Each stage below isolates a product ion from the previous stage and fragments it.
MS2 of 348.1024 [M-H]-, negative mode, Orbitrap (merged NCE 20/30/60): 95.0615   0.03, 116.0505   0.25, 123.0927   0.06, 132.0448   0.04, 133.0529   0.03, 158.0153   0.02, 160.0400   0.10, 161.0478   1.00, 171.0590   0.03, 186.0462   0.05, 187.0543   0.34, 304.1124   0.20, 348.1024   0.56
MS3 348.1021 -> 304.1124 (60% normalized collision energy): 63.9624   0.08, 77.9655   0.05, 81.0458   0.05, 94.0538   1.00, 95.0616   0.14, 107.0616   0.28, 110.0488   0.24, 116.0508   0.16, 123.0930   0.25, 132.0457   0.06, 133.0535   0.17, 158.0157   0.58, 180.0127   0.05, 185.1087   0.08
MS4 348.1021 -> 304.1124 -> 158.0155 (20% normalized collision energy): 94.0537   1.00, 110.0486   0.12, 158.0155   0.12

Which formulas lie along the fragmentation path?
C16H18N3O4S- -(CO2)-> C15H18N3O2S- -(C10H12N)-> C5H6N2O2S-
From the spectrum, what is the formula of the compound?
C16H19N3O4S
Deduced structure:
CCn1nc(C)c(S(=O)(=O)N2CCc3cc(C(=O)O)ccc32)c1C
Proper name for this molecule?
1-[(1-ethyl-3,5-dimethyl-1H-pyrazol-4-yl)sulfonyl]-2,3-dihydro-1H-indole-5-carboxylic acid
